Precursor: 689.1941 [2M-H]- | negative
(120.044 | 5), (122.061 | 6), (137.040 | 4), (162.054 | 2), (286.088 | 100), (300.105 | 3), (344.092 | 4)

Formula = C18H16FNO5
Fragments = 286.088 C16H13FNO3-, 122.061 C7H8NO-, 120.044 C7H6NO-
Smiles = c1(CNC(=O)C2Cc3cccc(F)c3O2)cccc(OCC(=O)O)c1
Instrument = Bruker timsTOF Pro 2
Collision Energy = 60 eV
Ccs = 244.2
